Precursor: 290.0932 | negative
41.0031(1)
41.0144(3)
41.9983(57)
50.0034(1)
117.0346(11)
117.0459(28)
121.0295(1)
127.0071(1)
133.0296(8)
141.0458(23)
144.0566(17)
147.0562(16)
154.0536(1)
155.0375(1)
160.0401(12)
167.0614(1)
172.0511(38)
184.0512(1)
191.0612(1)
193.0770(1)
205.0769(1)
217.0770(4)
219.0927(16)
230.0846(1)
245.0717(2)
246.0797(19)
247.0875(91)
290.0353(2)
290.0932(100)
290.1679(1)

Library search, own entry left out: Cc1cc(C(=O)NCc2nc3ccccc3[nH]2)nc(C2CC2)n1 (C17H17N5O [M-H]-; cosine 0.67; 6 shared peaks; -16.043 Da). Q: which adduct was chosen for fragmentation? [M-H]-. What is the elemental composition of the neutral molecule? C17H13N3O2. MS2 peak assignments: 172.0511 C9H6N3O-; 160.0401 C9H6NO2-; 144.0566 C8H6N3-; 117.0459 C7H5N2-; 41.9983 CNO-. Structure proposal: O=C(NCc1nc2ccccc2[nH]1)c1coc2ccccc12. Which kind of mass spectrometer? Orbitrap ID-X, MSn scans merged into one pseudo-MS2. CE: NCE 20/30/40/60 merged.
